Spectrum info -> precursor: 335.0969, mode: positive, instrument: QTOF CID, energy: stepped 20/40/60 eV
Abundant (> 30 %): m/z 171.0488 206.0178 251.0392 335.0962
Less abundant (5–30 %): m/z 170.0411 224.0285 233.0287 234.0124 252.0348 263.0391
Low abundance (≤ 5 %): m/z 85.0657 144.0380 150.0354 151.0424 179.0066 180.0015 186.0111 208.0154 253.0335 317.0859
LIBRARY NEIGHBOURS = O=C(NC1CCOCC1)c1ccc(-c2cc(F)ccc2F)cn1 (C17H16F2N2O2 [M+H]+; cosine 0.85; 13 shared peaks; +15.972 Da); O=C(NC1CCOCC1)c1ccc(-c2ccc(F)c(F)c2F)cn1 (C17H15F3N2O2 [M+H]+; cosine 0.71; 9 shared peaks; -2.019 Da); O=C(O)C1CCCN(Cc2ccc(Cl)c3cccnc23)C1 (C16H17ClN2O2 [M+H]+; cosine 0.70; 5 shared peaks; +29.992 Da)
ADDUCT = [M+H]+
FORMULA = C17H16ClFN2O2
FRAGMENTS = 263.0391 C13H9ClFN2O+; 251.0392 C12H9ClFN2O+; 234.0124 C12H6ClFNO+; 206.0178 C11H6ClFN+; 171.0488 C11H6FN+
GROUPS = amide, benzene ring, pyridine, aryl fluoride, aryl chloride
SMILES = O=C(NC1CCOCC1)c1ccc(-c2c(F)cccc2Cl)cn1
